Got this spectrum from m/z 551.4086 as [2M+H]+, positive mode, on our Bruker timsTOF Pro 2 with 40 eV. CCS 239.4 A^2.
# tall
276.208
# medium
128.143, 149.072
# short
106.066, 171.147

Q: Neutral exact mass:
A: 275.1998
Q: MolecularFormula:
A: C16H25N3O
Q: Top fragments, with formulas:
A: 276.208 C16H26N3O+, 149.072 C8H9N2O+, 128.143 C8H18N+
Q: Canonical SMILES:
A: CC(C)N(CC1CCC1)C(=O)NCCc1cccnc1
Q: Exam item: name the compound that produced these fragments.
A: 3-(cyclobutylmethyl)-3-(propan-2-yl)-1-[2-(pyridin-3-yl)ethyl]urea
